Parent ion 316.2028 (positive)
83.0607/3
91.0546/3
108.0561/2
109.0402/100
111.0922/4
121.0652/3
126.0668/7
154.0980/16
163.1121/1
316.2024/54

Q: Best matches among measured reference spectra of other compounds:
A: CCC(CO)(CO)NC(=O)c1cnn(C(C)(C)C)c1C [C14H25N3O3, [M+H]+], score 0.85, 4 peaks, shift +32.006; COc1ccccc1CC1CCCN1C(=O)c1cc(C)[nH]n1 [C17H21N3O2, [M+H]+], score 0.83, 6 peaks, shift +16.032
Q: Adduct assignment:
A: [M+H]+
Q: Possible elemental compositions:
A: C15H26FN3O3 (-0.9 ppm), C9H27FN7O2P (+2.3 ppm), C18H25N3O2 (+2.7 ppm), C13H25F4N3O (+6.8 ppm), C15H29N3O2S (-8.0 ppm); 18 CHNOPSFCl formulas within 10 ppm
Q: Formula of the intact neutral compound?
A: C18H25N3O2
Q: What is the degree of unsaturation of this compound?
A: 8
Q: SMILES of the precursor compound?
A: COc1ccccc1CC(C)(C)NC(=O)c1cc(C)nn1CC
Q: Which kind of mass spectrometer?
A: Bruker timsTOF Pro 2
Q: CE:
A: stepped 20/40/60 eV
Q: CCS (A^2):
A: 179.2
